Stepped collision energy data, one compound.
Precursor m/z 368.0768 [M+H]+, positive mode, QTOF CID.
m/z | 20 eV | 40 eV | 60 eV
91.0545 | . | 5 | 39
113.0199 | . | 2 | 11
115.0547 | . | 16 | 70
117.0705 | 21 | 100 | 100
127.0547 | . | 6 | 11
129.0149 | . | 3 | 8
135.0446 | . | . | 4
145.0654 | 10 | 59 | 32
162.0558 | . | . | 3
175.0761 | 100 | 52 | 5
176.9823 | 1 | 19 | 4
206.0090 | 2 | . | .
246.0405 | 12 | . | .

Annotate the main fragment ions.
246.0405 C10H10F2NO2S+; 176.9823 C6H3F2O2S+; 127.0547 C10H7+; 115.0547 C9H7+; 113.0199 C6H3F2+; 91.0545 C7H7+
Based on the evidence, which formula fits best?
C17H15F2NO4S
Putative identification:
2-(1,3-dioxaindan-5-yl)-1-(2,4-difluorobenzenesulfonyl)pyrrolidine
Report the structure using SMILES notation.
O1COc2cc(C3CCCN3S(=O)(=O)c3ccc(F)cc3F)ccc21
